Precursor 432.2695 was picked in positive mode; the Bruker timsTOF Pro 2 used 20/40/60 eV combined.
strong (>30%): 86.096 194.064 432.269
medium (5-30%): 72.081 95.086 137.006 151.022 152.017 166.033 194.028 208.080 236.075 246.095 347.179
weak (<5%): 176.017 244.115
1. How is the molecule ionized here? [M+H]+
2. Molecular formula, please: C24H37N3O2S
3. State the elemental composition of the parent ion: C24H38N3O2S+
4. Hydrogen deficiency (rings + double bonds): 8
5. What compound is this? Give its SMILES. CC(C)NC(=O)CSc1ccccc1C(=O)NCC1(N2CCCCC2)CCCCC1
